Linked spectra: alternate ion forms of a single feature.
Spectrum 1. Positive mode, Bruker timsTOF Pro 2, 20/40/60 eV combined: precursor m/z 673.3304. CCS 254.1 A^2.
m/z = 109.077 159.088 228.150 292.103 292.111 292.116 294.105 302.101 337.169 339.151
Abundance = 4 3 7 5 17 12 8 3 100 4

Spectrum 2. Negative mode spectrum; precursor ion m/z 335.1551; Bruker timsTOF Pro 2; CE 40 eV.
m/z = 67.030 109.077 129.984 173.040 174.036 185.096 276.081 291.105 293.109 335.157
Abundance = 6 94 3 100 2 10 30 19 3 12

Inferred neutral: 336.1616 from 673.3304 as [2M+H]+, 336.1624 from 335.1551 as [M-H]-
formula: C16H24N4O2S
fragments: from the [M-H]- precursor, 291.105 C14H17N3O2S-, 276.081 C13H14N3O2S-, 129.984 C3H2N2O2S-, 109.077 C6H9N2-, 67.030 C3H3N2-
smiles: Cc1ccc(CN(C)C)cc1NS(=O)(=O)c1cnn(C(C)C)c1
